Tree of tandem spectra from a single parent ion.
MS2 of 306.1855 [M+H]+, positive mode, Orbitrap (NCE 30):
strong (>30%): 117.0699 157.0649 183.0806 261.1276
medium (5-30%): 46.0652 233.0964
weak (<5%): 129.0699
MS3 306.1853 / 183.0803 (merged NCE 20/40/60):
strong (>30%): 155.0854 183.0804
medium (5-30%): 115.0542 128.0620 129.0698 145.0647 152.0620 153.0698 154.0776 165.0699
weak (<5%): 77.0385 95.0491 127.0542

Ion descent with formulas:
C21H24NO+, minus C8H13N gives C13H11O+
{"formula": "C21H23NO", "name": "Dapoxetine", "smiles": "CN(C)C(CCOc1cccc2ccccc12)c1ccccc1"}
